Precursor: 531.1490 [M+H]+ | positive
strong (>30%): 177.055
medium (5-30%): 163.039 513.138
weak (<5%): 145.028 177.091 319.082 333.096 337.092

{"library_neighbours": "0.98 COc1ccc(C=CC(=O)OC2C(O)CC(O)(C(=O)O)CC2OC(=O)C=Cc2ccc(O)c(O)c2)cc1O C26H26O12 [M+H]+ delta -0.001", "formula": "C26H26O12", "neutral_losses": "H2O (water) to 513.138", "smiles": "COc1cc(C=CC(=O)OC2CC(O)(C(=O)O)CC(O)C2OC(=O)C=Cc2ccc(O)c(O)c2)ccc1O", "name": "4-Caffeoyl-5-feruloylquinic acid", "reported_from": "Coffea canephora", "instrument": "Orbitrap ID-X", "collision_energy": "NCE 15"}
